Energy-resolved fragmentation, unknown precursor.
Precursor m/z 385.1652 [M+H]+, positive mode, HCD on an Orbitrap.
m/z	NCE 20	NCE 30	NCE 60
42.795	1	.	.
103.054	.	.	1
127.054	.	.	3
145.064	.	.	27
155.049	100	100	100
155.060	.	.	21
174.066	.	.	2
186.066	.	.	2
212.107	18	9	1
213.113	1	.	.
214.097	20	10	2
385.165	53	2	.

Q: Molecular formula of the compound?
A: C23H20N4O2
Q: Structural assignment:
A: O=C(NCCCn1nc(-c2ccncc2)ccc1=O)c1ccc2ccccc2c1
